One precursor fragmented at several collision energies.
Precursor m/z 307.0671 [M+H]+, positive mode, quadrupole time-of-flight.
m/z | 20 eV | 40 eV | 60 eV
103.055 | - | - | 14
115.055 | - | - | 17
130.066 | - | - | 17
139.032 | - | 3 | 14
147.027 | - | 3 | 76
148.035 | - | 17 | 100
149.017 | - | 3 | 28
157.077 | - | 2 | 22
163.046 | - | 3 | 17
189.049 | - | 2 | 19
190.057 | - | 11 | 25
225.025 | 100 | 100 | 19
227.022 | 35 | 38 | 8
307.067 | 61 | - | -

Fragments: 225.025 C10H10ClN2S+; 190.057 C10H10N2S+; 189.049 C10H9N2S+; 149.017 C7H5N2S+; 139.032 C6H7N2S+
Formula: C15H15ClN2OS
Smiles: Cc1sc(NC(=O)C2CCC2)nc1-c1ccc(Cl)cc1
Name: N-[4-(4-chlorophenyl)-5-methyl-1,3-thiazol-2-yl]cyclobutanecarboxamide
